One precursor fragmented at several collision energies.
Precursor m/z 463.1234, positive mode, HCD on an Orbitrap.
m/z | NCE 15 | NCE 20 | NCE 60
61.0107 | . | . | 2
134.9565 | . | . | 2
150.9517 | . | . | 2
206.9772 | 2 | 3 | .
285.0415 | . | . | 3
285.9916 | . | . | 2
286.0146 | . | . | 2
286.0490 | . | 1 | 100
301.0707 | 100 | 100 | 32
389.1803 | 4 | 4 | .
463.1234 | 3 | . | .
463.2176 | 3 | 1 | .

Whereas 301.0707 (C16H13O6+) is the most intense fragment under gentle conditions, 286.0490 (C15H10O6+) prevails under harsh ones.
{"adduct": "[M+H]+", "fragments": "301.0707 C16H13O6+; 286.0490 C15H10O6+", "formula": "C22H22O11", "class": "Phenylpropanoids and polyketides / Isoflavonoids", "name": "Tectoridin", "smiles": "COc1c(OC2OC(CO)C(O)C(O)C2O)cc2occ(-c3ccc(O)cc3)c(=O)c2c1O", "reported_from": "Iris domestica, Iris tectorum, among others"}
